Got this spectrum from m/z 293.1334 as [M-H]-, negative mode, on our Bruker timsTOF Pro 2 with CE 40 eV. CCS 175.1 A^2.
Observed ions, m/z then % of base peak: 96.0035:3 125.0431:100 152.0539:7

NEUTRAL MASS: 294.1402
FORMULA: C15H22N2O2S
RDBE: 6
SMILES: C1CC(C(O)CNC(=O)c2scnc2C2CCCC2)C1
NAME: N-(2-cyclobutyl-2-hydroxyethyl)-4-cyclopentyl-1,3-thiazole-5-carboxamide
